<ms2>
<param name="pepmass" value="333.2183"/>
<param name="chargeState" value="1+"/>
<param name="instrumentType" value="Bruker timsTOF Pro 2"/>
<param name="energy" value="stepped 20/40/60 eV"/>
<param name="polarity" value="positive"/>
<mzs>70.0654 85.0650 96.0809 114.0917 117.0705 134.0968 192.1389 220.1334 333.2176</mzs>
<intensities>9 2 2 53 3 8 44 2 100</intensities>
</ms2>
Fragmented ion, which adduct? [M+H]+. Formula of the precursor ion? C19H29N2O3+. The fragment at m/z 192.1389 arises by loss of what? C7H11NO2. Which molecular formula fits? C19H28N2O3. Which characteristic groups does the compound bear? amide; secondary amine; benzene ring; morpholine. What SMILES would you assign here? Cc1ccccc1C1CN(C(=O)CNCC2CCCO2)C(C)CO1.
